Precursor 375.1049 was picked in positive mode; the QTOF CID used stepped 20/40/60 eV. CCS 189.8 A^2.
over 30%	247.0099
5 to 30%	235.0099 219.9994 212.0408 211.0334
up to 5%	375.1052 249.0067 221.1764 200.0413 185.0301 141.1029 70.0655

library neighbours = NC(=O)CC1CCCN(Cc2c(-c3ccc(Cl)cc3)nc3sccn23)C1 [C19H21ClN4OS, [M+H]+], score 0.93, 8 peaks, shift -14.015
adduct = [M+H]+
candidate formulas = C18H19ClN4OS (+2.2 ppm), C14H22Cl2F6 (-7.1 ppm), C14H15N8O3P (-7.6 ppm); 150 CHNOPSFCl formulas within 10 ppm
formula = C18H19ClN4OS
precursor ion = C18H20ClN4OS+
fragments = 247.0099 C12H8ClN2S+; 235.0099 C11H8ClN2S+; 212.0408 C12H8N2S+; 211.0334 C12H7N2S+; 141.1029 C7H13N2O+
name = 1-{[6-(4-chlorophenyl)imidazo[2,1-b][1,3]thiazol-5-yl]methyl}-N-methylpyrrolidine-2-carboxamide
smiles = C1CC(C(=O)NC)N(Cc2c(-c3ccc(Cl)cc3)nc3sccn23)C1
